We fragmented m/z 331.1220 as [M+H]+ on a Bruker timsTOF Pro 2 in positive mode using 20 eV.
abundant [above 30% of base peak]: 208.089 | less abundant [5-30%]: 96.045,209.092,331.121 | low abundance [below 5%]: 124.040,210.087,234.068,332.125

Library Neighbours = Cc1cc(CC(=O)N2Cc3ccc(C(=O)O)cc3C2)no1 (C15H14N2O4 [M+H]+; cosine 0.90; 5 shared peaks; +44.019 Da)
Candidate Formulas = C14H20FN2O4P (+0.8 ppm), C18H19ClN2O2 (+3.7 ppm), C11H13F3N8O (-5.2 ppm); 65 CHNOPSFCl formulas within 10 ppm
Formula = C18H19ClN2O2
Precursor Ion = C18H20ClN2O2+
Groups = amide, benzene ring, aryl chloride
Smiles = Cc1cc(CC(=O)N2CC3(CCCC3)c3cccc(Cl)c32)no1
Name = 1-{7'-chloro-1',2'-dihydrospiro[cyclopentane-1,3'-indol]-1'-yl}-2-(5-methyl-1,2-oxazol-3-yl)ethan-1-one
